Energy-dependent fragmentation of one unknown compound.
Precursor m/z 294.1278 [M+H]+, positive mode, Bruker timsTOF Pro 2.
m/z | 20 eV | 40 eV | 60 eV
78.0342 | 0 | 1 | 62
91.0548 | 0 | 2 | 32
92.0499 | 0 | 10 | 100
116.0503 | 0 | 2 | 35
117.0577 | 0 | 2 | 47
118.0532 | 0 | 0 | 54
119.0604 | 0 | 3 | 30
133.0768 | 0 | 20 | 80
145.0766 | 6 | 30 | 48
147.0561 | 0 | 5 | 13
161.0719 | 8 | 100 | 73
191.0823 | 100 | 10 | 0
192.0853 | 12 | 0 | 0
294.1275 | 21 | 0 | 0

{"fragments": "191.0823 C10H11N2O2+; 161.0719 C9H9N2O+; 147.0561 C8H7N2O+; 145.0766 C9H9N2+; 133.0768 C8H9N2+; 119.0604 C7H7N2+; 118.0532 C7H6N2+; 117.0577 C8H7N+", "formula": "C14H19N3O2S", "name": "4-[3-(thiomorpholine-4-carbonyl)pyridin-2-yl]morpholine", "smiles": "O=C(c1cccnc1N1CCOCC1)N1CCSCC1"}
